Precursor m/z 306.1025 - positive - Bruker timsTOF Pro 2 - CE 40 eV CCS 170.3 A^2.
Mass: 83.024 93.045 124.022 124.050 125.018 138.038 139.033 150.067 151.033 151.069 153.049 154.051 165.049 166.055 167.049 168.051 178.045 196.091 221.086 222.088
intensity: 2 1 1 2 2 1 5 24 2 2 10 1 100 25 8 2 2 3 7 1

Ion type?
[M+H]+
Formula:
C13H15N5O2S
Structure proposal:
Cc1nc(C(=O)N(C)Cc2c(C)nc3sc(C)cn23)no1
